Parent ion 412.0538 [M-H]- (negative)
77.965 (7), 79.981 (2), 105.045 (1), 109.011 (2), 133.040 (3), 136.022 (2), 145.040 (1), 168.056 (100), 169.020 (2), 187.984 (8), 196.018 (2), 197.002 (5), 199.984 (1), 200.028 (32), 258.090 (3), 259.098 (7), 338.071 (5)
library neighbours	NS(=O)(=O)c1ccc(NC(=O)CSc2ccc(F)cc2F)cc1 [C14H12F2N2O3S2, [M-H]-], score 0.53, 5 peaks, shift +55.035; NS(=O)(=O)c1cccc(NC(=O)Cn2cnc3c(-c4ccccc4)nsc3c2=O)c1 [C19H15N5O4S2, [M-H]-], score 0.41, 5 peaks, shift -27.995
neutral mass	413.0616
formula	C18H15N5O3S2
fragments	197.002 C7H5N2O3S-; 77.965 NO2S-
smiles	NS(=O)(=O)c1ccc(NC(=O)CSc2nnc3ccc4ccccc4n23)cc1
instrument	Orbitrap ID-X
collision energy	NCE 60
